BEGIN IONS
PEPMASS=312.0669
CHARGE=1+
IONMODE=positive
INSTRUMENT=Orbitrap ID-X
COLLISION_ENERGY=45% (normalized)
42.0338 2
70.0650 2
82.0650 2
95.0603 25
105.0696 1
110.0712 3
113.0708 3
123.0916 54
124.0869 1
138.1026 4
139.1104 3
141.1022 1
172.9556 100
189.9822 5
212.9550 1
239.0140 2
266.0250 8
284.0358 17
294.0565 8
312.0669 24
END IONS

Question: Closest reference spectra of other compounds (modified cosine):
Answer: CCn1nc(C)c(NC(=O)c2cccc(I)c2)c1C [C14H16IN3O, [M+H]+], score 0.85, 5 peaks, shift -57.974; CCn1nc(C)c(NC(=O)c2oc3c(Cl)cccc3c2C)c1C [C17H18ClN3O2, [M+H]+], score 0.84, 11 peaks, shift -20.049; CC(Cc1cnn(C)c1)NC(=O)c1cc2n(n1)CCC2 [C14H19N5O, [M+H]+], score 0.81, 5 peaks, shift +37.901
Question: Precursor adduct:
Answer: [M+H]+
Question: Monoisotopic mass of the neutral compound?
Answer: 311.0592
Question: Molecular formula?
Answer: C14H15Cl2N3O
Question: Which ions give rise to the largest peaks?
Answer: 172.9556 C7H3Cl2O+, 123.0916 C7H11N2+, 95.0603 C5H7N2+
Question: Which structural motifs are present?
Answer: amide, benzene ring, pyrazole, aryl chloride
Question: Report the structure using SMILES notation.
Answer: CCn1nc(C)c(NC(=O)c2c(Cl)cccc2Cl)c1C
